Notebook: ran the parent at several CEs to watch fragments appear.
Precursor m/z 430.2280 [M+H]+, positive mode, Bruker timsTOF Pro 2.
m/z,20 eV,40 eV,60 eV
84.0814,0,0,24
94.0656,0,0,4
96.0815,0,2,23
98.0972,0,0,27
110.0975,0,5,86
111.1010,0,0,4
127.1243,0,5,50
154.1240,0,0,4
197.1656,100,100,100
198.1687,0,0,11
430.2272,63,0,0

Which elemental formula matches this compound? C22H31N5O2S
Enter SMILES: CCc1ccc(NC(=O)c2nnc(CN3CCCC(CNC(=O)C(C)C)C3)s2)cc1
